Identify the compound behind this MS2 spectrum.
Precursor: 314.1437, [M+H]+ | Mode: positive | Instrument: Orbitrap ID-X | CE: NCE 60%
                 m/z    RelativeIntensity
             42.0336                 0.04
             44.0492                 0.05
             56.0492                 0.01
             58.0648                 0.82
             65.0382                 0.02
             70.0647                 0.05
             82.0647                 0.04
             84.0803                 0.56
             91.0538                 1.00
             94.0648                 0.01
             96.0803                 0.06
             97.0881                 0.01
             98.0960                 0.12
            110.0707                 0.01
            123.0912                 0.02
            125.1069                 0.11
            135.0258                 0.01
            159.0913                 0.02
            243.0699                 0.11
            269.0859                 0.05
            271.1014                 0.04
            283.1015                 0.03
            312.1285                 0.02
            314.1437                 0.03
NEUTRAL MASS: 313.1361
PRECURSOR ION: C16H20N5S+
FRAGMENTS: 243.0699 C12H11N4S+, 98.0960 C6H12N+, 91.0538 C7H7+, 84.0803 C5H10N+, 58.0648 C3H8N+
DIAGNOSTIC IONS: 91.0538 = benzyl/tropylium, 84.0803 = tetrahydropyridinium (piperidine type)
FORMULA: C16H19N5S
RDBE: 10
GROUPS: tertiary amine; benzene ring; piperidine
SMILES: CN1CCCC(c2nnc3sc(Cc4ccccc4)nn23)C1
